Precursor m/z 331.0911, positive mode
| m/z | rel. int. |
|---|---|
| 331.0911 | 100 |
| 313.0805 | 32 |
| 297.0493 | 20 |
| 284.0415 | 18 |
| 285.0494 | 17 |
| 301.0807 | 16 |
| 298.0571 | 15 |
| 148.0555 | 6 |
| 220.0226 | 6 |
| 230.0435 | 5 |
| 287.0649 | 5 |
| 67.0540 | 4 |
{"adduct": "[M+H]+", "neutral_mass": "330.0838", "candidate_formulas": "C17H15FN2O2S (0.0 ppm), C10H23N2O4PS2 (+0.4 ppm), C13H18ClF3O4 (-2.3 ppm); 40 CHNOPSFCl formulas within 5 ppm", "formula": "C17H15FN2O2S", "neutral_losses": "H2O (water) to 313.0805", "smiles": "O=c1[nH]c(C2CCOCC2)nc2cc(-c3ccc(F)cc3)sc12", "instrument": "Orbitrap ID-X, MSn scans merged into one pseudo-MS2", "collision_energy": "NCE 20/40/45/60 merged"}
